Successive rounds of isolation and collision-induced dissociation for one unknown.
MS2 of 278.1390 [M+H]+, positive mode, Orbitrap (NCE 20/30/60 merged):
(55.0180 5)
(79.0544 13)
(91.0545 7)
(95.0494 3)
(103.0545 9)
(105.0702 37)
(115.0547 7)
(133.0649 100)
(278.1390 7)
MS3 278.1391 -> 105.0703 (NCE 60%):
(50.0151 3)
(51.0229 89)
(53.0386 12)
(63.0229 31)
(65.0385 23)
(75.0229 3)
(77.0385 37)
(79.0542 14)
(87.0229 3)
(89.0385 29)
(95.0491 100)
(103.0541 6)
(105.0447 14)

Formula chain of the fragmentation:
C15H20NO4+ -(C7H11NO4)-> C8H9+
What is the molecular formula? C15H19NO4
Molecular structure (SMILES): CCc1ccccc1C(=O)N1CCC(OC)(C(=O)O)C1
Identity: 1-(2-ethylbenzoyl)-3-methoxypyrrolidine-3-carboxylic acid
